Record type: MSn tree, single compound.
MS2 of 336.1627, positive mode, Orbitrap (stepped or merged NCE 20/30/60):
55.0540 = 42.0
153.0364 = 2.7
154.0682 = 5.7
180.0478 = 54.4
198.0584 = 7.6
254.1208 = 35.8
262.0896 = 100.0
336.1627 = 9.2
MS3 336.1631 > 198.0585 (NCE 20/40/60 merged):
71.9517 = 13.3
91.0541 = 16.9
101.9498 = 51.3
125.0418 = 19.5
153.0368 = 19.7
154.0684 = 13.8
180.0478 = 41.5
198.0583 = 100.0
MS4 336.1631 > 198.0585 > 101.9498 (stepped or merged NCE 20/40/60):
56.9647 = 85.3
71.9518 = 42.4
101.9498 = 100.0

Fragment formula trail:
C18H26NO3S+ -(C9H14O)-> C9H12NO2S+
1. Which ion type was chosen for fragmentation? [M+H]+
2. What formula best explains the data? C18H25NO3S
3. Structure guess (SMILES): CCCCOC(=O)c1c(NC(=O)C2CCC2)sc2c1CCCC2
